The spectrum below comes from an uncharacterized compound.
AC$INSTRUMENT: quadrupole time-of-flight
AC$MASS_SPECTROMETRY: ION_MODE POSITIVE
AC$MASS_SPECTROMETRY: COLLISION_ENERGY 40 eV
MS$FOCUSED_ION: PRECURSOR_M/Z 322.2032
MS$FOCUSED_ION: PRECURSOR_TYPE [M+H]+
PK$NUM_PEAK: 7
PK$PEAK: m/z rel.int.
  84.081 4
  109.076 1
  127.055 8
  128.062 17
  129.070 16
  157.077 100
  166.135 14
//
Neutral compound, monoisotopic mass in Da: 321.1953
Formula, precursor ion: C19H24N5+
For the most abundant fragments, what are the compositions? 166.135 C9H16N3+; 157.077 C10H9N2+; 84.081 C5H10N+
m/z 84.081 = C5H10N+
Neutral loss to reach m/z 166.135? C10H8N2
Class-specific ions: 84.081 = tetrahydropyridinium (piperidine type)
Molecular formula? C19H23N5
Hydrogen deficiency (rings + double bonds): 11
Substructures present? tertiary amine, benzene ring, piperidine, pyrazole
Compound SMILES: Cn1nccc1C1CCN(Cc2cc(-c3ccccc3)[nH]n2)CC1
